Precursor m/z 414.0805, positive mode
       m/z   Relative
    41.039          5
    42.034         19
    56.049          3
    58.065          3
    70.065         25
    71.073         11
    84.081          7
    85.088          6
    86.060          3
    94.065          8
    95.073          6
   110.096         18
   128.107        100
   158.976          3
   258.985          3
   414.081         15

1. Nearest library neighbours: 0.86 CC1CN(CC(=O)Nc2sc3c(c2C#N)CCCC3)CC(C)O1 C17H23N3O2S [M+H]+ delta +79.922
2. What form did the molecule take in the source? [M+H]+
3. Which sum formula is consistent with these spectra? C18H21Cl2N3O2S
4. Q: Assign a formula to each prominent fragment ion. 128.107 C7H14NO+; 110.096 C7H12N+; 71.073 C4H9N+; 70.065 C4H8N+; 42.034 C2H4N+
5. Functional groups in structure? amide, tertiary amine, benzene ring, morpholine, thiazole, aryl chloride
6. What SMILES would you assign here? CC1CN(CC(=O)Nc2ncc(Cc3ccc(Cl)cc3Cl)s2)CC(C)O1
7. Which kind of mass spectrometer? Orbitrap ID-X, MSn scans merged into one pseudo-MS2
8. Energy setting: stepped or merged NCE 20/30/40/60
